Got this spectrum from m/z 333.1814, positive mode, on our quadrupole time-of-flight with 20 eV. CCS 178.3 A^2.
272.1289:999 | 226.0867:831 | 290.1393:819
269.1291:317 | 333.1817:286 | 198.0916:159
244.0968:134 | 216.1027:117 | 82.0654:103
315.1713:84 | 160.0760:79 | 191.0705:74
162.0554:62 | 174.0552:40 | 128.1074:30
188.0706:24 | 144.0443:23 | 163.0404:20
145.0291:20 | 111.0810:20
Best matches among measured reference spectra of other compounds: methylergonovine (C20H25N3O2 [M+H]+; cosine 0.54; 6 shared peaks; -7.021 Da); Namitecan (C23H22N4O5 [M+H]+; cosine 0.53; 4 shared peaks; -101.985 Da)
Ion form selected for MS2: [M+H]+
Formulas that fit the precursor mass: C18H24N2O4 (+1.6 ppm), C18H24F4O (-6.6 ppm), C16H23F3N2O2 (+8.9 ppm); 34 CHNOPSFCl formulas within 10 ppm
Formula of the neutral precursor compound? C18H24N2O4
Deduce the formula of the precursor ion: C18H25N2O4+
Determine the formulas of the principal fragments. 290.1393 C16H20NO4+, 272.1289 C16H18NO3+, 226.0867 C14H12NO2+
Annotated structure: C1(C(=O)NCC2(O)CC(OCC)C2)CN(C)C(=O)c2ccccc21
